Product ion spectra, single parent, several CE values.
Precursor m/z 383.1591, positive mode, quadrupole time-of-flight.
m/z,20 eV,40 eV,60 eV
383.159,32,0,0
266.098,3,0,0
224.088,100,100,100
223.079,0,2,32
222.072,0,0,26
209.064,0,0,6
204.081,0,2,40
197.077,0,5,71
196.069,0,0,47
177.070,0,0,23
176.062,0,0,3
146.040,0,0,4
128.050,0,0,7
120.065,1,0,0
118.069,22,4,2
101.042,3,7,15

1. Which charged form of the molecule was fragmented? [M+H]+
2. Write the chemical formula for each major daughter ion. 224.088 C15H11FN+, 223.079 C15H10FN+, 222.072 C15H9FN+, 204.081 C15H10N+, 177.070 C14H9+, 118.069 C5H12NS+, 101.042 C5H9S+
3. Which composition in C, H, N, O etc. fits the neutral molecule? C22H23FN2OS
4. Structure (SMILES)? O=C(CCc1c(-c2ccccc2)[nH]c2ccc(F)cc12)NC1CCSCC1
